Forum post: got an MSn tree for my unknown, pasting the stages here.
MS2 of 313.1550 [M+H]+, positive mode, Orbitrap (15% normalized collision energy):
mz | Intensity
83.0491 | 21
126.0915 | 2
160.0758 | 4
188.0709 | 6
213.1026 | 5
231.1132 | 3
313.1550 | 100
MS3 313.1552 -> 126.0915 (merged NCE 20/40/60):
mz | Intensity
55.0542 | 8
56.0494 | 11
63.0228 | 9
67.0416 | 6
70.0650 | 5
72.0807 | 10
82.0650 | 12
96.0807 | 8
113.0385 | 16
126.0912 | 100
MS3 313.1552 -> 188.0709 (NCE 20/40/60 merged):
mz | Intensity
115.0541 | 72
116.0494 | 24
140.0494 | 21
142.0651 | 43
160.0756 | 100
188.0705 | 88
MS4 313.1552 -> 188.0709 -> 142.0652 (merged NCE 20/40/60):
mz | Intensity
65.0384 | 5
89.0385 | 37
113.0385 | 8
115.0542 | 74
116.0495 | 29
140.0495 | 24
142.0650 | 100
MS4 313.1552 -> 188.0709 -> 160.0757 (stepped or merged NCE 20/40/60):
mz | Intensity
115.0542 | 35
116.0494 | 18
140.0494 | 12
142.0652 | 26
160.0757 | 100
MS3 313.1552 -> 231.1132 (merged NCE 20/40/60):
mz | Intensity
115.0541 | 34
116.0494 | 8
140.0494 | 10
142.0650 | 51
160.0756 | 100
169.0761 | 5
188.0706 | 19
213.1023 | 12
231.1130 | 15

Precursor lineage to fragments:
C18H21N2O3+ -(C11H9NO2)-> C7H12NO+
C18H21N2O3+ -(C5H6O)-> C13H15N2O2+
{"formula": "C18H20N2O3", "smiles": "Cc1cc(C(=O)N2CCOCC23CCOC3)nc2ccccc12"}
